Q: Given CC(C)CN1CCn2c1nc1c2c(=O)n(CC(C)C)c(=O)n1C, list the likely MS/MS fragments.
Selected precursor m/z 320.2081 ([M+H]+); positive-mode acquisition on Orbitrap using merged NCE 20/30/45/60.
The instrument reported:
69.0443 7
84.0804 8 C5H10N+
125.1069 8
137.0818 12
193.1446 34 C10H17N4+
206.1161 7 C10H14N4O+
208.0828 10 C8H10N5O2+
209.1397 6 C10H17N4O+
221.1396 34 C11H17N4O+
235.1191 8 C11H15N4O2+
264.1454 28 C12H18N5O2+
320.2078 100 C16H26N5O2+
